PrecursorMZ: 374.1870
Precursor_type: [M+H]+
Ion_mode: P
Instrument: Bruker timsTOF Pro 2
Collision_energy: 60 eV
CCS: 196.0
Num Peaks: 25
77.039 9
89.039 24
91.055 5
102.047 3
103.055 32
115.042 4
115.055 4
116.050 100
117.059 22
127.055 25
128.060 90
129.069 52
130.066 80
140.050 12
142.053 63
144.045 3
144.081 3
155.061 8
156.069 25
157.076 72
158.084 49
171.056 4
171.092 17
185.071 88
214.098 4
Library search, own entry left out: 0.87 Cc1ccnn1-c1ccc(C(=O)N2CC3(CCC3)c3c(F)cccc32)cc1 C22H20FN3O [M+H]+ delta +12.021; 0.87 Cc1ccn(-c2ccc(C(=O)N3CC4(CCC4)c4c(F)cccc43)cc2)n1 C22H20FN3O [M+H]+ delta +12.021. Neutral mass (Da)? 373.1790. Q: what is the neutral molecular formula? C23H23N3O2. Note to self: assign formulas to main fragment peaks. 185.071 C11H9N2O+; 130.066 C9H8N+; 116.050 C8H6N+. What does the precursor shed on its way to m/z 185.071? C12H15NO. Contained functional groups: amide; benzene ring; morpholine; pyrazole. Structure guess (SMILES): Cn1cc(-c2ccc(C(=O)N3CCOC4(CCc5ccccc54)C3)cc2)cn1.
